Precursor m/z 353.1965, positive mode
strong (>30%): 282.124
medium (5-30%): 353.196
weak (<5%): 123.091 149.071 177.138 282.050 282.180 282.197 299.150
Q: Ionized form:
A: [M+H]+
Q: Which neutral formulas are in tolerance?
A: C17H28ClF3N2 (-0.2 ppm), C12H25F5N4O2 (-1.5 ppm), C20H24N4O2 (-2.0 ppm), C13H29FN6S2 (+3.7 ppm), C15H27F3N4S (-4.6 ppm); 22 CHNOPSFCl formulas within 5 ppm
Q: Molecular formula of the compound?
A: C20H24N4O2
Q: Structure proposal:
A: Cc1ccc(C(=O)NCC2CC2)cc1NC(=O)c1cnn2c1CCCC2
Q: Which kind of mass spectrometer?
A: Orbitrap ID-X
Q: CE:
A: NCE 20%
